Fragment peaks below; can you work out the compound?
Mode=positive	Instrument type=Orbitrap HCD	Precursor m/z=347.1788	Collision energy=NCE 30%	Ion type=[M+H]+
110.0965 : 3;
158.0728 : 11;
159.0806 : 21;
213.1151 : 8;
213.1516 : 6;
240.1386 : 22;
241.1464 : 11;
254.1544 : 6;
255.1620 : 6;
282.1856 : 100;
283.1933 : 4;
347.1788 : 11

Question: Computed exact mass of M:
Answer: 346.1715
Question: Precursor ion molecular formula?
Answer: C19H27N2O2S+
Question: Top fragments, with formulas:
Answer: 282.1856 C19H24NO+; 240.1386 C16H18NO+; 159.0806 C11H11O+
Question: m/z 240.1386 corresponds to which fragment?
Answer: C16H18NO+
Question: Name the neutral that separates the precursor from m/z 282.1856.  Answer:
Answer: H3NOS
Question: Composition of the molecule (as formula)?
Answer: C19H26N2O2S
Question: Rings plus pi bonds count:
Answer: 8
Question: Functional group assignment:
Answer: amide; benzene ring; pyrrolidine
Question: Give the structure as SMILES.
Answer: N=S1(=O)CCCC2(CCCN2C(=O)c2cccc(C3CCC3)c2)C1
